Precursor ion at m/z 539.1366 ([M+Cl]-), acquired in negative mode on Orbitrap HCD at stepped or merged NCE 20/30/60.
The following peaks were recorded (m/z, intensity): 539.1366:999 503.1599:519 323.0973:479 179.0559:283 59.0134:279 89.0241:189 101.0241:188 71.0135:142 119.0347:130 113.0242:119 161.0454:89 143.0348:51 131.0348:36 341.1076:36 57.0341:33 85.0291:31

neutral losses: ClH (hydrogen chloride) to 503.1599
formula: C18H32O16
smiles: OCC1OC(OC2C(O)C(CO)OC2(CO)OC2OC(CO)C(O)C(O)C2O)C(O)C(O)C1O
name: Melezitose
